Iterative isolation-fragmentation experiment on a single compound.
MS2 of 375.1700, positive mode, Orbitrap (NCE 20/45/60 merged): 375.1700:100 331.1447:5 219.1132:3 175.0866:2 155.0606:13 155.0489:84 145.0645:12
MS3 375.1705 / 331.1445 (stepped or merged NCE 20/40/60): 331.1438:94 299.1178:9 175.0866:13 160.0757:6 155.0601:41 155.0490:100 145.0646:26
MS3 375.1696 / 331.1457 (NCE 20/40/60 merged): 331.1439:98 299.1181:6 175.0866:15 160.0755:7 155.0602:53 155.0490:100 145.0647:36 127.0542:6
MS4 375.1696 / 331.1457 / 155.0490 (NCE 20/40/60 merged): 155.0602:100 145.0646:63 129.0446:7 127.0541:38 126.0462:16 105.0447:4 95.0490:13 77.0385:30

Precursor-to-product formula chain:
C23H23N2O3+, minus C2H4O gives C21H19N2O2+, minus C10H12N2O gives C11H7O+
1. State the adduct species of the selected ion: [M+H]+
2. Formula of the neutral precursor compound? C23H22N2O3
3. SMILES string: c1cccc2c(C(=O)Nc3ccc(N4CCCCC4=O)c(OC)c3)cccc12
